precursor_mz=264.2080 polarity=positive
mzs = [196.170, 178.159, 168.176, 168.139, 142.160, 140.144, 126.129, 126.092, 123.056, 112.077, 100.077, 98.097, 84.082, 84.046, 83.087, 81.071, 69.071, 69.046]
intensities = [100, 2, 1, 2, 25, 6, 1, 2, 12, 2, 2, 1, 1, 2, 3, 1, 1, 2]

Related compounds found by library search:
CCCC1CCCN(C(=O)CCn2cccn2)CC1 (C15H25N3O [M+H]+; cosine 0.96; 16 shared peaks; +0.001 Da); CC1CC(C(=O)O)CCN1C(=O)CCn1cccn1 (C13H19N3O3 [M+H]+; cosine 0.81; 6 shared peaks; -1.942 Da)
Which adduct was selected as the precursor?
[M+H]+
Calculate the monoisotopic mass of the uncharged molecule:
263.1998
Which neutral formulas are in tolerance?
C12H26FN3O2 (-0.7 ppm), C14H30ClNO (-3.3 ppm), C15H25N3O (+3.7 ppm); 6 CHNOPSFCl formulas within 10 ppm
Identify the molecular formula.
C15H25N3O
MS2 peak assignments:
196.170 C12H22NO+, 142.160 C9H20N+, 140.144 C9H18N+, 123.056 C6H7N2O+, 83.087 C6H11+
Functional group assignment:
amide; pyrazole
Proposed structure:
CC(C)C1CCCN(C(=O)CCn2cccn2)CC1
Which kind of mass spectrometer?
Bruker timsTOF Pro 2
Collision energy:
40 eV
